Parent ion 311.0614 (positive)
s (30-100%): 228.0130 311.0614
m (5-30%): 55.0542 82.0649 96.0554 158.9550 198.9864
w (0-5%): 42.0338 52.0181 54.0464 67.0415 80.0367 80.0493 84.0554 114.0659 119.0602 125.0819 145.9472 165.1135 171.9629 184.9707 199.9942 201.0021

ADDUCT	[M+H]+
FORMULA	C11H15BrN6
PRECURSOR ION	C11H16BrN6+
FRAGMENTS	228.0130 C8H11BrN3+, 198.9864 C7H8BrN2+, 158.9550 C4H4BrN2+
GROUPS	tertiary amine; pyrazole; aryl bromide
SMILES	Cn1ncnc1CN1CC(Cn2cc(Br)cn2)C1
INSTRUMENT	Orbitrap ID-X, MSn scans merged into one pseudo-MS2
COLLISION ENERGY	stepped or merged NCE 20/30/40/60
